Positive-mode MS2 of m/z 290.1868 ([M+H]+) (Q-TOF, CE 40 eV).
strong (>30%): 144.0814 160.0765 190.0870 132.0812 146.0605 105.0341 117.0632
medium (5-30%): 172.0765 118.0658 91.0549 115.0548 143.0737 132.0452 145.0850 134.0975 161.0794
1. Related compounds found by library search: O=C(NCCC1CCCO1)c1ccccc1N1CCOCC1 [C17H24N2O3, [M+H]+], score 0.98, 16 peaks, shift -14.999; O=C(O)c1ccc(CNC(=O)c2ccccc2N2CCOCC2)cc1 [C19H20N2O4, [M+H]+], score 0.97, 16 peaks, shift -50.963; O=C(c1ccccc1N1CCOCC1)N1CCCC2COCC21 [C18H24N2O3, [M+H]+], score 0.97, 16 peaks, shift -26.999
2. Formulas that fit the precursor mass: C9H23N9S (-0.7 ppm), C16H23N3O2 (+1.7 ppm), C13H24FN3O3 (-2.2 ppm), C15H28ClNO2 (-4.6 ppm), C11H23F4N3O (+6.2 ppm); 9 CHNOPSFCl formulas within 10 ppm
3. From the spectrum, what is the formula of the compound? C16H23N3O2
4. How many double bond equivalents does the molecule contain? 7
5. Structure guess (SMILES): NC1CCCN(C(=O)c2ccccc2N2CCOCC2)C1
6. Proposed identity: 1-[2-(morpholin-4-yl)benzoyl]piperidin-3-amine
